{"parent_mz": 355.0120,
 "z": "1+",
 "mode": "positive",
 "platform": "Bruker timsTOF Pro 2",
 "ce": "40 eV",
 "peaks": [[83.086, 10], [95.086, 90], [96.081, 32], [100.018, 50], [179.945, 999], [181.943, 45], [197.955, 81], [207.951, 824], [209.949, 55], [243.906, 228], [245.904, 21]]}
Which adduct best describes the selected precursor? [M+H]+. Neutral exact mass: 354.0038. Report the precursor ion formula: C14H16BrN2O2S+. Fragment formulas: 243.906 C7H3BrNO2S+; 179.945 C7H3BrN+; 95.086 C7H11+. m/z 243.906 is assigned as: C7H3BrNO2S+. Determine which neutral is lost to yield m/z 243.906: C7H13N. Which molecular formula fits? C14H15BrN2O2S. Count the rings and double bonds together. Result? 8. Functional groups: nitrile; sulfonamide; benzene ring; aryl bromide. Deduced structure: CC1=C(C)CN(S(=O)(=O)c2ccc(C#N)c(Br)c2)CC1. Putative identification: 2-bromo-4-[(4,5-dimethyl-1,2,3,6-tetrahydropyridin-1-yl)sulfonyl]benzonitrile.
